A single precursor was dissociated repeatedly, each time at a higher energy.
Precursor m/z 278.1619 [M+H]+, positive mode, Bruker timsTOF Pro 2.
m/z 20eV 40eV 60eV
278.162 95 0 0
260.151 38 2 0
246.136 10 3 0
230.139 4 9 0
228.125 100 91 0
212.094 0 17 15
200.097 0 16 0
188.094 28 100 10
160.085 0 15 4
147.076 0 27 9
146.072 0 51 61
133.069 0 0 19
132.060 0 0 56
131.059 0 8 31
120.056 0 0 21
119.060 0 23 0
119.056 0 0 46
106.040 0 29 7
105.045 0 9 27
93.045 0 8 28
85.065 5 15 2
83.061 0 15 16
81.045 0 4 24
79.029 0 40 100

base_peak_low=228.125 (C12H14N5+); base_peak_high=79.029 (C4H3N2+)
Fragments: 260.151 C13H18N5O+, 228.125 C12H14N5+, 212.094 C11H10N5+, 188.094 C9H10N5+, 146.072 C8H8N3+, 106.040 C5H4N3+, 93.045 C5H5N2+, 85.065 C5H9O+
Formula: C13H19N5O2
Smiles: COCC(C)(O)CNc1ccc(-n2ccc(C)n2)nn1
